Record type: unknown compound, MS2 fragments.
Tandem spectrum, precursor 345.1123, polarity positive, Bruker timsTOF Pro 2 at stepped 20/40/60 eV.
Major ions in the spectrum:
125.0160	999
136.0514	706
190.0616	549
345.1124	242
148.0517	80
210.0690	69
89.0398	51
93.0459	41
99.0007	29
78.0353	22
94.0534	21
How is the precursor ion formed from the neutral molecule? [M+H]+
Top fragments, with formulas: 210.0690 C11H13ClNO+, 190.0616 C9H8N3O2+, 136.0514 C6H6N3O+, 125.0160 C7H6Cl+, 89.0398 C7H5+
Diagnostic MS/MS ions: 125.0160 = chlorobenzyl
Proposed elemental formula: C17H17ClN4O2
Please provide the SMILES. CN(Cc1ccc(Cl)cc1)C(=O)CCn1nc2ccccn2c1=O
